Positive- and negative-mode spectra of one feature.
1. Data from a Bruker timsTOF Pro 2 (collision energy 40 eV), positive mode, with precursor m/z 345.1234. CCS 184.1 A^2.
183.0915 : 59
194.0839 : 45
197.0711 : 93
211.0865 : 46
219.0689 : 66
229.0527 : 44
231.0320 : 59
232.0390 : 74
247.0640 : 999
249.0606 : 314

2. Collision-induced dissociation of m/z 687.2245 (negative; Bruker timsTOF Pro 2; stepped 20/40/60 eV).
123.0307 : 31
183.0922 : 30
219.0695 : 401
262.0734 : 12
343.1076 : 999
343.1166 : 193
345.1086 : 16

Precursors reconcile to 344.1161 from 345.1234 as [M+H]+, 344.1159 from 687.2245 as [2M-H]-.
{"formula": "C16H17ClN6O", "fragments": "from the [2M-H]- precursor, 343.1076 C16H16ClN6O-, 219.0695 C12H12ClN2-, 183.0922 C12H11N2-, 123.0307 C4H3N4O-", "smiles": "CC(C)c1c(C(=O)NCc2nnc[nH]2)cnn1-c1ccccc1Cl", "name": "1-(2-chlorophenyl)-5-(propan-2-yl)-N-[(4H-1,2,4-triazol-3-yl)methyl]-1H-pyrazole-4-carboxamide"}
